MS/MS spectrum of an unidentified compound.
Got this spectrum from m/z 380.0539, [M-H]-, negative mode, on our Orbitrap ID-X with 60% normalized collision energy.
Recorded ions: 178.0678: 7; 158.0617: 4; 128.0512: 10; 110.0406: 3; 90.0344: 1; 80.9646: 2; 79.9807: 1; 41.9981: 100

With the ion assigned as [M-H]-, the free molecule has mass 380.0539 + 1.0073 = 381.0612.
81 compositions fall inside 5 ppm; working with C15H18ClF2NO4S (-0.4 ppm; RDBE 6).
Which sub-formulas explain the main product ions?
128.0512 C6H7FNO-, loss of C9H10ClFO3S
110.0406 C6H5FN-, loss of C9H12ClFO4S
41.9981 CNO-, loss of C14H17ClF2O3S; cyanate
These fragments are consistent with N-[2-(3-chlorophenyl)ethanesulfonyl]-2,2-difluoro-2-(oxan-4-yl)acetamide, C15H18ClF2NO4S (O=C(NS(=O)(=O)CCc1cccc(Cl)c1)C(F)(F)C1CCOCC1).
